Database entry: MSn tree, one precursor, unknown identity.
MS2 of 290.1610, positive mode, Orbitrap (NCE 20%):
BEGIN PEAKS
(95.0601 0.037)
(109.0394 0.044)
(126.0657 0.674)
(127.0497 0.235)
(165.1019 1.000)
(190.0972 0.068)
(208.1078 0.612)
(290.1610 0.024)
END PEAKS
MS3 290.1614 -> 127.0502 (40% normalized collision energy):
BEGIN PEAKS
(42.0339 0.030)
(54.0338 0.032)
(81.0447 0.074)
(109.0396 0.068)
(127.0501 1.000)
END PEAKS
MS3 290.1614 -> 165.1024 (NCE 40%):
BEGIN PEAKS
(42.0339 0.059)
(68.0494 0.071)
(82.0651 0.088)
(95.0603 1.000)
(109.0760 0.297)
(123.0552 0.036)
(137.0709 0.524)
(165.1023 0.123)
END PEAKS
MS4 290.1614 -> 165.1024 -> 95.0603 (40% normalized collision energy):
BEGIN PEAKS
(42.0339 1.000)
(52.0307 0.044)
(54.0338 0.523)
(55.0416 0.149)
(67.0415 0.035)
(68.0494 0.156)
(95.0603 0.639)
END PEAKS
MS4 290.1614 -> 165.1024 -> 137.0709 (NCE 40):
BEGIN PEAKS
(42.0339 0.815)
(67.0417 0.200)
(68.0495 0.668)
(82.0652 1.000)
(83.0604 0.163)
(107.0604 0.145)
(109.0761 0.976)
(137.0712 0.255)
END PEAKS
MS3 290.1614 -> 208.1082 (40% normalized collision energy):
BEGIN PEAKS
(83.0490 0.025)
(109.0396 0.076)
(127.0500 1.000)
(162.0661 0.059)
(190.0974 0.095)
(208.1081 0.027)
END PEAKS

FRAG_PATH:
C14H20N5O2+ -(C5H7N3O)-> C9H13N2O+ -(C4H6O)-> C5H7N2+
C14H20N5O2+ -(C5H7N3O)-> C9H13N2O+ -(C2H4)-> C7H9N2O+
C14H20N5O2+ -(C4H6N2)-> C10H14N3O2+
Precursor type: [M+H]+. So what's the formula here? C14H19N5O2. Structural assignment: Cn1cnc(C(=O)NCC2(c3cnn(C)c3)CCCO2)c1.
